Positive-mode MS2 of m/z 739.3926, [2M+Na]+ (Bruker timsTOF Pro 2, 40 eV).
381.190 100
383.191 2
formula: C19H26N4O3
precursor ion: C38H52N8NaO6+
fragments: 381.190 C19H26N4NaO3+
